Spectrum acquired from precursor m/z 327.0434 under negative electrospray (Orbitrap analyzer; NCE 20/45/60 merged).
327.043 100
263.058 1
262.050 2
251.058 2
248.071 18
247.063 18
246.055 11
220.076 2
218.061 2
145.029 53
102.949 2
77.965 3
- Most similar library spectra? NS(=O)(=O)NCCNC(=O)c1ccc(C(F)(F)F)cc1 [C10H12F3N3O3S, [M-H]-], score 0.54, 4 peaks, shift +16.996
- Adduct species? [M-H]-
- Anyone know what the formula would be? C16H12N2O4S
- Annotated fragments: 248.071 C16H10NO2-, 247.063 C16H9NO2-, 246.055 C16H8NO2-
- Compound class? Naphthoquinones
- In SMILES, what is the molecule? NS(=O)(=O)c1ccc(NC2=CC(=O)c3ccccc3C2=O)cc1
